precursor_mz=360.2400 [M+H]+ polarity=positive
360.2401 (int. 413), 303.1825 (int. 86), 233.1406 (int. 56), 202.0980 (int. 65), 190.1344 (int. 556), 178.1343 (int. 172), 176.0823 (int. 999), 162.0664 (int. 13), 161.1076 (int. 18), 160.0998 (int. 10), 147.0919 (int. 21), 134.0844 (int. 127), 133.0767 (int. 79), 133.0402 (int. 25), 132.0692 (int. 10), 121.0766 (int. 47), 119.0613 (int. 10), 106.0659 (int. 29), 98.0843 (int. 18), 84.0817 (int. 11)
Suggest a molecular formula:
C19H29N5O2
Can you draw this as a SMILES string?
C1CN(C)CCN1c1ccc(CNC(=O)N2CCC3(CCOC3)C2)cn1
MS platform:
Bruker timsTOF Pro 2
Which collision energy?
stepped 20/40/60 eV
CCS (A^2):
198.6
